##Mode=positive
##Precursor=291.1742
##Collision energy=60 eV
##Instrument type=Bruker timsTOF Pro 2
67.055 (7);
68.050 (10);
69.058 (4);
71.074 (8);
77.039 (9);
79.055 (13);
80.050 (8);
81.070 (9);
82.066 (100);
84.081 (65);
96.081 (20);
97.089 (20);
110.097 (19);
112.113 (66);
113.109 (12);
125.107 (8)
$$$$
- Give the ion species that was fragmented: [M+H]+
- Identify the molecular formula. C13H26N2O3S
- SMILES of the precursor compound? S(=O)(=O)(CC1CCCCO1)NC1CN(CC)CC1C
